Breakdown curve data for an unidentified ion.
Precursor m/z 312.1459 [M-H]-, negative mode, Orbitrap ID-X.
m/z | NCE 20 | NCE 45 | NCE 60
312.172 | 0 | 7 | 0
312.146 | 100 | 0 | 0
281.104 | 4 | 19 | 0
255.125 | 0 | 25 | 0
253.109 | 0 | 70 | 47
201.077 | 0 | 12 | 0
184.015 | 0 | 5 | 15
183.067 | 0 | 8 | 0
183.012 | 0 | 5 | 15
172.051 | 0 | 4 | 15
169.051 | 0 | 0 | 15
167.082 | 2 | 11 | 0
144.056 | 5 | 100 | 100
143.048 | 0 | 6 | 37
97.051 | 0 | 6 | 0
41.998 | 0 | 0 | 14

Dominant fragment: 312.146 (C16H18N5O2-) at low energy, 144.056 (C8H6N3-) at high energy.
{"formula": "C16H19N5O2", "smiles": "CNC(=O)C1CCCCN1C(=O)c1cccc(-c2ncn[nH]2)c1"}
